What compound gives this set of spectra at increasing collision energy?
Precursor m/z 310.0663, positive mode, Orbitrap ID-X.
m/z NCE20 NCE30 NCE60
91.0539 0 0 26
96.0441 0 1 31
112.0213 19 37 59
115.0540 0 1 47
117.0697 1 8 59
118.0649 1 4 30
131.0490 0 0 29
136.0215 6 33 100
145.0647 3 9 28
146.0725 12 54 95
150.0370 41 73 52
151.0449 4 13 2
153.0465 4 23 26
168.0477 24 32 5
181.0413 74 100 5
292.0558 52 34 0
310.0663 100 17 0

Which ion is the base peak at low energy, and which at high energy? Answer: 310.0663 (C15H17ClNO2S+) and 136.0215 (C7H6NS+), respectively.
ADDUCT	[M+H]+
FRAGMENTS	292.0558 C15H15ClNOS+; 181.0413 C10H10ClO+; 168.0477 C8H10NOS+; 153.0465 C9H10Cl+; 151.0449 C8H9NS+; 150.0370 C8H8NS+; 145.0647 C10H9O+; 136.0215 C7H6NS+
FORMULA	C15H16ClNO2S
SMILES	Cc1cc(OCC(O)CSc2ccccn2)ccc1Cl
